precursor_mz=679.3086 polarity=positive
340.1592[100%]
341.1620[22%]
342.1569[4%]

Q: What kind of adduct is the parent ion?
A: [2M+H]+
Q: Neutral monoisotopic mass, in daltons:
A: 339.1504
Q: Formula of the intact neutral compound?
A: C17H25NO4S
Q: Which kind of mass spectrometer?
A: Bruker timsTOF Pro 2
Q: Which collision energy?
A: 20 eV
Q: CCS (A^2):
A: 248.8
